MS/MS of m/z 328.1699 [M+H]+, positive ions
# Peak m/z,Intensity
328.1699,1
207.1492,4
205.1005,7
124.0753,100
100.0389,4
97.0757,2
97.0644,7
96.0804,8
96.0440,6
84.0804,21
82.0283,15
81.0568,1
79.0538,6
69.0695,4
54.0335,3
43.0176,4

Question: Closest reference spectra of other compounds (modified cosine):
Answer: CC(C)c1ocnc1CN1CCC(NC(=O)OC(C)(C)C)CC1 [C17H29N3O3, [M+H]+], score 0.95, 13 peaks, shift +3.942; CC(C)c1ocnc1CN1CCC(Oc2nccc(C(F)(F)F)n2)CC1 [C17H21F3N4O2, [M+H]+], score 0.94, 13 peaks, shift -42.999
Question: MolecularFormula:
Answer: C15H25N3O3S
Question: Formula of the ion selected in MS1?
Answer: C15H26N3O3S+
Question: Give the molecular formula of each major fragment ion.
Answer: 205.1005 C8H17N2O2S+, 124.0753 C7H10NO+, 96.0804 C6H10N+, 96.0440 C5H6NO+, 84.0804 C5H10N+, 82.0283 C4H4NO+, 79.0538 C6H7+, 69.0695 C5H9+
Question: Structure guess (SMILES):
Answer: CC(C)c1ocnc1CN1CCCC(NS(=O)(=O)C2CC2)C1
Question: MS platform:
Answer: Orbitrap ID-X
Question: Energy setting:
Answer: 45% (normalized)
